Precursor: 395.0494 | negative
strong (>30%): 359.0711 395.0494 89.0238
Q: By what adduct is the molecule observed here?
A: [M+Cl]-
Q: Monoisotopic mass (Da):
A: 360.0789
Q: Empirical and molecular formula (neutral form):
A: C17H14ClFN4O2
Q: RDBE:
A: 12
Q: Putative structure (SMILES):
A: O=C(COc1ccc(F)cc1Cl)NCc1ccc(-n2ccnc2)nc1
Q: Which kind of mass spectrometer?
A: Orbitrap ID-X
Q: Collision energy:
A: NCE 15%
